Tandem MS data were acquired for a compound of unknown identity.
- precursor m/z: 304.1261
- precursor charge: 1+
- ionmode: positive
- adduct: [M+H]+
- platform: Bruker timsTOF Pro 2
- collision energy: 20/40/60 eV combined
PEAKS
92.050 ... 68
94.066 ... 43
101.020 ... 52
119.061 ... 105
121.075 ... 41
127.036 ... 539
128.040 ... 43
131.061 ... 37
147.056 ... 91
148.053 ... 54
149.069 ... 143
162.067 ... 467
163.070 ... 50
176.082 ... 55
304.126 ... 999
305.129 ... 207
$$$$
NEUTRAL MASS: 303.1183
FORMULA: C16H15F2N3O
SMILES: CN(Cc1ccc(F)c(F)c1)C(=O)c1cncnc1C1CC1
